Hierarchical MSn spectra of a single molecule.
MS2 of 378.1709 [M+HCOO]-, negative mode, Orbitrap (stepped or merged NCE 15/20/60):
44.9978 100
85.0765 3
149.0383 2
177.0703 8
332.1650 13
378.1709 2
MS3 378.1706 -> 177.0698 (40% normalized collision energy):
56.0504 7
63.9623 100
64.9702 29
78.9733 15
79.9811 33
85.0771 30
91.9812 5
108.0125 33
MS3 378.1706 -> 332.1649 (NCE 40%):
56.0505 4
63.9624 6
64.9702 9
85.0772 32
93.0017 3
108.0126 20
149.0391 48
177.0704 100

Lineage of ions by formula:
C15H28N3O6S- -(C9H15NO4)-> C6H13N2O2S-
C15H28N3O6S- -(CH2O2)-> C14H26N3O4S-
{"formula": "C14H27N3O4S", "smiles": "CCS(=O)(=O)N1CCN(C(=O)NC2CCOC(C)(C)C2)CC1"}
